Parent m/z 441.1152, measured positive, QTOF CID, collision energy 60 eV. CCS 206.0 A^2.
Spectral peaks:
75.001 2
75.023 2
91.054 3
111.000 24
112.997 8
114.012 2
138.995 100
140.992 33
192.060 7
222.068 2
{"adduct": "[M+H]+", "formula": "C22H21ClN4O2S", "name": "N-(5-benzyl-1,3,4-thiadiazol-2-yl)-1-(4-chlorobenzoyl)piperidine-3-carboxamide", "smiles": "n1nc(Cc2ccccc2)sc1NC(=O)C1CCCN(C(=O)c2ccc(Cl)cc2)C1"}
